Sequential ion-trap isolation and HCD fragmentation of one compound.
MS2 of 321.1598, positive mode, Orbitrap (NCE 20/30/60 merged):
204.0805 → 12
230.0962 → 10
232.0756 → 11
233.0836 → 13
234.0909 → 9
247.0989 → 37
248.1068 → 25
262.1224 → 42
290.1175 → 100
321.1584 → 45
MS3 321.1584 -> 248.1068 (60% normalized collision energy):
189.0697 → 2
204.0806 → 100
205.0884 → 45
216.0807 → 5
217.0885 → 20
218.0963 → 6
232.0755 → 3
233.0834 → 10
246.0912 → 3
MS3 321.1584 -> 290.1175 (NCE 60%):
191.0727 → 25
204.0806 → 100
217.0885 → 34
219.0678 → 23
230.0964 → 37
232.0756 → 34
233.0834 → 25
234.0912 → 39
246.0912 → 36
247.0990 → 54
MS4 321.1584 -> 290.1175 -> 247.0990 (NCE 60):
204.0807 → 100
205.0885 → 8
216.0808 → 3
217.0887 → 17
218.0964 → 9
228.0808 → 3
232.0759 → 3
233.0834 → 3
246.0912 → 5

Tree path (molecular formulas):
C20H21N2O2+ -(C3H7NO)-> C17H14NO+
C20H21N2O2+ -(CH5N)-> C19H16NO2+ -(C2H3O)-> C17H13NO+
Q: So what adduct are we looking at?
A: [M+H]+
Q: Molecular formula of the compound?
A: C20H20N2O2
Q: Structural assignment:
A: COc1cccc(-c2[nH]c3ccccc3c2C2CCC(=O)N2C)c1
